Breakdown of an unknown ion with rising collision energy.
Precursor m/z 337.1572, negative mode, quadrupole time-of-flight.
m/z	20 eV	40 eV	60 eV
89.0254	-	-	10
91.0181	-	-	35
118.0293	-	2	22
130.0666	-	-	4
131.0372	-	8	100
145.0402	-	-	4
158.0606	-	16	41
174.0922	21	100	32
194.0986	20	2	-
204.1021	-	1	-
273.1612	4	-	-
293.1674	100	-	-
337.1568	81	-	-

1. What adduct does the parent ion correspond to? [M-H]-
2. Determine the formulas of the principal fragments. 293.1674 C16H22FN2O2-, 194.0986 C11H13FNO-, 174.0922 C11H12NO-, 158.0606 C10H8NO-, 118.0293 C7H4NO-
3. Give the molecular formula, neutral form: C17H23FN2O4
4. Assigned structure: CC(C)CC(=O)Nc1ccc(C(=O)NC(C(=O)O)C(C)C)cc1F
